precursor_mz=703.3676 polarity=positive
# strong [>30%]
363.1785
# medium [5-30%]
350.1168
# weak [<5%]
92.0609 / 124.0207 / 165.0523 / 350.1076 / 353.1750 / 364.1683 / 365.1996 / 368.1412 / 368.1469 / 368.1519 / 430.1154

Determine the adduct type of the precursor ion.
[2M+Na]+
Calc. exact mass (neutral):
340.1899
Identify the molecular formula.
C19H24N4O2
Which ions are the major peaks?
363.1785 C19H24N4NaO2+
RDBE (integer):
10
SMILES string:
c1c(C(=O)N(CCC#N)CCN2CCOCC2)n(C)c2ccccc12
Which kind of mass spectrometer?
Bruker timsTOF Pro 2
Collision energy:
stepped 20/40/60 eV
CCS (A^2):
261.9
